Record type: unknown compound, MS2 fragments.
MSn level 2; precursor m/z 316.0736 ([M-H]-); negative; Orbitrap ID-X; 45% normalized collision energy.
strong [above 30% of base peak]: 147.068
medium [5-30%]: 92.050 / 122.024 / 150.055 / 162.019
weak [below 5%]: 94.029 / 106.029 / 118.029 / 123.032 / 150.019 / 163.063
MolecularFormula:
C17H16ClNO3
Output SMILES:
CCC(=O)Nc1ccc(C(=O)OCc2ccccc2Cl)cc1
